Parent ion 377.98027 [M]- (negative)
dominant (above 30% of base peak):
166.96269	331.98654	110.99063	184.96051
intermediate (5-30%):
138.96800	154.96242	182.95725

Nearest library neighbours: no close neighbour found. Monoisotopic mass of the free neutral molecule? 377.9803. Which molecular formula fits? C15H10N2O4S3. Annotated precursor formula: C15H10N2O4S3-. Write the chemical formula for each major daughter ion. 331.98654 C15H10NO2S3-, 184.96051 C6H3NO2S2-, 166.96269 C7H3OS2-, 154.96242 C6H3OS2-, 138.96800 C6H3S2-. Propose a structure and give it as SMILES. c1cc([N+](=O)[O-])sc1C=C1SC(=S)N(c2ccc(OC)cc2)C1=O. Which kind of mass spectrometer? Orbitrap ID-X. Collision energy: NCE 30.
